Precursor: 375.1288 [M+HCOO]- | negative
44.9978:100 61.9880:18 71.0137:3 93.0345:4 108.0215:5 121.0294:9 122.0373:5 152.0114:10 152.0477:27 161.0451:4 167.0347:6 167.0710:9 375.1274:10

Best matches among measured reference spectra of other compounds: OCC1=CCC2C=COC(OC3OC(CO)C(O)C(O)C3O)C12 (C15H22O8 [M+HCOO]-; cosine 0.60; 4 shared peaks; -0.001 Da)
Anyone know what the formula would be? C15H22O8
Note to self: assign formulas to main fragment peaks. 152.0477 C8H8O3-; 121.0294 C7H5O2-; 44.9978 CHO2-
Which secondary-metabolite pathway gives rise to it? Shikimates and Phenylpropanoids > Phenylethanoids (C6-C2) > Phenylethanoids
Substructure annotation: alcohol; methoxy; glycoside; benzene ring
Deduced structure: COc1cc(CCO)ccc1OC1OC(CO)C(O)C(O)C1O
What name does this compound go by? Homovanillyl alcohol 4-O-glucoside
MS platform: Orbitrap ID-X, MSn scans merged into one pseudo-MS2
Collision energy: stepped or merged NCE 15/20/40/60
